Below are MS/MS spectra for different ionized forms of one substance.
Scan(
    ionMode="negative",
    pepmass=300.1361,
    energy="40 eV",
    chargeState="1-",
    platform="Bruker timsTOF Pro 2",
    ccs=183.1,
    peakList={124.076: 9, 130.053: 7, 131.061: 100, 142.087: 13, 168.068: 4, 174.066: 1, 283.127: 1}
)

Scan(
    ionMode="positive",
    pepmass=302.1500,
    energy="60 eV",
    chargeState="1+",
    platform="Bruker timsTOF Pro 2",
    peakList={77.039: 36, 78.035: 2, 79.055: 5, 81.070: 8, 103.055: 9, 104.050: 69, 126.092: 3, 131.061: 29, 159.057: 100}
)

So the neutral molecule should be 301.1434 from 300.1361 as [M-H]-, 301.1427 from 302.1500 as [M+H]+.
1. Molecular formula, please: C16H19N3O3
2. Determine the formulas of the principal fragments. from the [M+H]+ precursor, 159.057 C9H7N2O+; 131.061 C8H7N2+; 104.050 C7H6N+; 81.070 C6H9+; 77.039 C6H5+
3. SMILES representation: C1(C(=O)O)CCC(NC(=O)c2n[nH]c3ccc(C)cc23)CC1
